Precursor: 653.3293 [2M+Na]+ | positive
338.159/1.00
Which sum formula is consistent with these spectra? C16H21N5O2
Key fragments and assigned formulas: 338.159 C16H21N5NaO2+
Instrument: Bruker timsTOF Pro 2
Energy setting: 20 eV
CCS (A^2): 243.2
